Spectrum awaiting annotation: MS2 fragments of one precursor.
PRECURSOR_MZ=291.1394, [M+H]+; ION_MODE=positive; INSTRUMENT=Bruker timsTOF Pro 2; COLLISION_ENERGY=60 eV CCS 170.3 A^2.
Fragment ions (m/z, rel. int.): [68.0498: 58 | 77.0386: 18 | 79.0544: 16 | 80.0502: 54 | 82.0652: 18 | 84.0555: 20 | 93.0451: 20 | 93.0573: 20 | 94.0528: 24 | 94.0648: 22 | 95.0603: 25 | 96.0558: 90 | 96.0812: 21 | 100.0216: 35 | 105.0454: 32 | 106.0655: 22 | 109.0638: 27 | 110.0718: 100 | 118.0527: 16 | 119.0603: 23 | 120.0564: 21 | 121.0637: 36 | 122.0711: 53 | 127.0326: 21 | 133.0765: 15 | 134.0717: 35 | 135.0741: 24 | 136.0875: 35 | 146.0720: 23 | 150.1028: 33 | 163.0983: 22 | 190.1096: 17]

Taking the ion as [M+H]+, the neutral mass is 291.1394 - 1.0073 = 290.1321 Da.
The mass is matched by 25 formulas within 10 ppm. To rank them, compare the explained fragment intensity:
C13H18N6S +2.6 ppm, 98%
C10H19FN6OS -1.3 ppm, 95%
C11H20FN4O2P +4.6 ppm, 94%
The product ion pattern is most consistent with C13H18N6S (mass error +2.6 ppm, RDBE 8).
Can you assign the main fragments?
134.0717 C7H8N3+, loss of C6H11N3S
122.0711 C6H8N3+, loss of C7H11N3S
121.0637 C6H7N3+, loss of C7H12N3S
110.0718 C5H8N3+, loss of C8H11N3S
96.0558 C4H6N3+, loss of C9H13N3S
80.0502 C5H6N+, loss of C8H13N5S
68.0498 C4H6N+, loss of C9H13N5S
Which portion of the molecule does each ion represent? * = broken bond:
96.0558 *C(*)c1cc(N)[nH]n1
80.0502 *C1CCN(*)CC1
Formula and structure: C13H18N6S; Nc1cc(C2CCN(c3nc(C4CC4)ns3)CC2)n[nH]1
